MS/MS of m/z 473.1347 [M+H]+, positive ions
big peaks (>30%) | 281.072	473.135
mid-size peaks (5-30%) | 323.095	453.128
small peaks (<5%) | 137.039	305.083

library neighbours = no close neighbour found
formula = C22H16F4N6O2
precursor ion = C22H17F4N6O2+
neutral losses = FH (hydrogen fluoride) to 453.128
groups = amide; benzene ring; trifluoromethyl; aryl fluoride
smiles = O=C(c1cc(Cc2n[nH]c(=O)c3ccccc23)ccc1F)N1CCn2nc(C(F)(F)F)nc2C1
name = Fluzoparib
instrument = Orbitrap ID-X
collision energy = NCE 20%
